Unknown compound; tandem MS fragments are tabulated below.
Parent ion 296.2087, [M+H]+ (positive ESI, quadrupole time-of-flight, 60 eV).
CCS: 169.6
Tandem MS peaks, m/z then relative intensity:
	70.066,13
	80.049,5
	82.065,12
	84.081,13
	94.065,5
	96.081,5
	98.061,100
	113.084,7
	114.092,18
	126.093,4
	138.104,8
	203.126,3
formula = C14H25N5O2
smiles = COCC1(C(N)=O)CCCN1Cc1n[nH]c(C(C)(C)C)n1
